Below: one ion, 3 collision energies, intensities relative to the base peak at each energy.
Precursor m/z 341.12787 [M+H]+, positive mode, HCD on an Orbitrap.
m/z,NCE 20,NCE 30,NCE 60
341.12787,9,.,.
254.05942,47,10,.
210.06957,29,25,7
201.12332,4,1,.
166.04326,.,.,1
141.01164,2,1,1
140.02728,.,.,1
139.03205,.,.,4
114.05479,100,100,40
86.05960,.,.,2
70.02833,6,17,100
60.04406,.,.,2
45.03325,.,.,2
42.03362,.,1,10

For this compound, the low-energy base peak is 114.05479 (C5H8NO2+) and the high-energy base peak is 70.02833 (C3H4NO+).
Question: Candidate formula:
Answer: C14H20N4O4S
Question: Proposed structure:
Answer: Cc1cnc(N(C(=O)N2CCOCC2)C(=O)N2CCOCC2)s1
